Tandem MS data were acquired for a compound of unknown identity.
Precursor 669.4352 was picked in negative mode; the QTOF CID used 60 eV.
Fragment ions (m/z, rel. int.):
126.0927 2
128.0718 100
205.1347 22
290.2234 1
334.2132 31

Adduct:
[2M-H]-
Assign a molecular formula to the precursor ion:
C36H57N6O6-
The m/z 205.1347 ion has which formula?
C12H17N2O-
Provide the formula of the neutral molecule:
C18H29N3O3
Structural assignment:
Cc1nn(CC(C)C)c(C)c1CCC(=O)N1CCCCC1C(=O)O
